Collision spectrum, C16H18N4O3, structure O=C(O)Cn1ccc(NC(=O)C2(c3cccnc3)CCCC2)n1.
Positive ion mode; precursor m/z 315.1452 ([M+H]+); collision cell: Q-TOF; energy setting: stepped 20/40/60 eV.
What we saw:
HIGH	146.097,315.146
MID	92.050,96.056,117.058,118.066,119.073,144.081
CCS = 167.9
